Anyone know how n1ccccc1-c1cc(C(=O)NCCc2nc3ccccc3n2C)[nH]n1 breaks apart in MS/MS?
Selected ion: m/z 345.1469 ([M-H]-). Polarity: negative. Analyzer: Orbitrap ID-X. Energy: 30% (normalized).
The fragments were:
[41.998,11%](CNO-) [144.056,8%] [187.062,100%]
